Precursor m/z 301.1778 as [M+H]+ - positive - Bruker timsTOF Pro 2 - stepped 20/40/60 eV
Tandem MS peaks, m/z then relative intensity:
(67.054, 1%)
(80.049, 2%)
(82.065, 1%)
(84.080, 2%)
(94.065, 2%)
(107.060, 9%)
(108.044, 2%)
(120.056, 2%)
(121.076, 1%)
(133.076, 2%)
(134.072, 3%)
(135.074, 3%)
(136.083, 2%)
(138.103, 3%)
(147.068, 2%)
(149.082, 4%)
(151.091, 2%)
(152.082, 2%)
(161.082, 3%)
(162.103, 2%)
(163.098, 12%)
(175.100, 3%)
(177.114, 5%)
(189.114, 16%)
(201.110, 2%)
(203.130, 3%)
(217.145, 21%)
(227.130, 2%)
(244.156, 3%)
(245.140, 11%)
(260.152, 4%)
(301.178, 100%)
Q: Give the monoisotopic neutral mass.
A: 300.1699
Q: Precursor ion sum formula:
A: C15H21N6O+
Q: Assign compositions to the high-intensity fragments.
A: 217.145 C12H17N4+; 189.114 C10H13N4+; 163.098 C8H11N4+
Q: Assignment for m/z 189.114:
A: C10H13N4+
Q: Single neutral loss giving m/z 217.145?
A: C3H4N2O
Q: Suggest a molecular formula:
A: C15H20N6O
Q: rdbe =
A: 9
Q: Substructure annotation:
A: aniline nitrogen; piperidine; pyrimidine
Q: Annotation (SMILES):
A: Cc1noc(C2CCCN(c3cc(NC4CC4)ncn3)C2)n1
